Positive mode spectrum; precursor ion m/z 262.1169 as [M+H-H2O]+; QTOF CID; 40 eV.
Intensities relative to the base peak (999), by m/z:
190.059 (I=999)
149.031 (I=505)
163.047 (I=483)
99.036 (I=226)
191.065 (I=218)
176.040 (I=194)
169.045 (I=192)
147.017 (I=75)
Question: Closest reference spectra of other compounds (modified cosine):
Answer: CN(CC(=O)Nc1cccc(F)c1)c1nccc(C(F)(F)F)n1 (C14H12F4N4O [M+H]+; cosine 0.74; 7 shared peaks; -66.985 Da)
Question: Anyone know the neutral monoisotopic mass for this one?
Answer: 279.1195
Question: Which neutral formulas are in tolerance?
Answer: C12H20F2NO2P (+0.8 ppm), C11H16F3N3O2 (+2.6 ppm), C9H13N9O2 (+3.5 ppm), C9H21N5OS2 (+5.1 ppm), C13H23ClFNS (-7.8 ppm); 15 CHNOPSFCl formulas within 10 ppm
Question: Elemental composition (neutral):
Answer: C11H16F3N3O2
Question: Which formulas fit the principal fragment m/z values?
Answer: 190.059 C7H7F3N3+, 149.031 C5H4F3N2+, 147.017 C5H2F3N2+
Question: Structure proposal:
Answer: C(N(C)c1nccc(C(F)(F)F)n1)C(C)(CO)CO
